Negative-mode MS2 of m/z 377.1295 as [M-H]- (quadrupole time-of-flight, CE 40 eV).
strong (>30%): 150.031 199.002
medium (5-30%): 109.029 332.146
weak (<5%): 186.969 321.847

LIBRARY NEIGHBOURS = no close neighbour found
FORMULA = C17H22N4O4S
SMILES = CCN1CCN(S(=O)(=O)c2cccc3c2OCCO3)CC1c1ncc[nH]1
